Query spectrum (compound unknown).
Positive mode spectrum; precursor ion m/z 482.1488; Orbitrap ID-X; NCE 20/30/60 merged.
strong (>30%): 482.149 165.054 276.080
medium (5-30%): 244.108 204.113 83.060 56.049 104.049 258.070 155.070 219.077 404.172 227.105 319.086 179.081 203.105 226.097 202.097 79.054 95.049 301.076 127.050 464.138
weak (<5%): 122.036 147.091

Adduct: [M+H]+
Formula: C23H23N5O5S
Smiles: COc1ccc(-c2nnc(SCC(=O)Nc3c(C)n(C)n(-c4ccccc4)c3=O)o2)cc1OC
